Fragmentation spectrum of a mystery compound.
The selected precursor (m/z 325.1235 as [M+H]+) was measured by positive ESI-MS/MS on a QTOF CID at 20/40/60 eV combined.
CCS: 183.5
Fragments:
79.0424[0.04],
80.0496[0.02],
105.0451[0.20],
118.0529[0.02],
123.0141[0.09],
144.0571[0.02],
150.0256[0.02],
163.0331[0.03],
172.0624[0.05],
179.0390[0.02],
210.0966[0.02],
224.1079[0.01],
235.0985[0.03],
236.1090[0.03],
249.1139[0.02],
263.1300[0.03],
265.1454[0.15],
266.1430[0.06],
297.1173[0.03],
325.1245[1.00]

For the [M+H]+ case the neutral comes to 325.1235 - 1.0073 = 324.1162 Da.
Mass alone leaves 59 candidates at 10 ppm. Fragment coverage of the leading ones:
C16H16N6S +1.6 ppm, 87%
C13H17FN6OS -2.0 ppm, 72%
C10H18F2N6O2S -5.5 ppm, 69%
C15H20N2O4S +5.7 ppm, 75%
C18H17ClN4 +6.3 ppm, 66%
The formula C16H16N6S best accounts for the observed fragments, at +1.6 ppm and RDBE 12.
Assigned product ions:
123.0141 C6H5NS+, loss of C10H12N5
105.0451 C6H5N2+, loss of C10H12N4S
79.0424 C5H5N+, loss of C11H12N5S
Correct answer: S(c1nnc(-c2ccncc2)[nH]1)c1ncnc2c1CCCCC2 with formula C16H16N6S
